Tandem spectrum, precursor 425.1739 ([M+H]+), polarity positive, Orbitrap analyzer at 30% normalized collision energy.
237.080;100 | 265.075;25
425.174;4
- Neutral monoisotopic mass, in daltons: 424.1681
- What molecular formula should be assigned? C21H24N6O2S
- Substructures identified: amide, lactam, benzene ring, indole, pyrrolidine
- Canonical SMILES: O=C(NCCc1c[nH]c2ccccc12)C1CCCN1c1nnc(N2CCCC2=O)s1
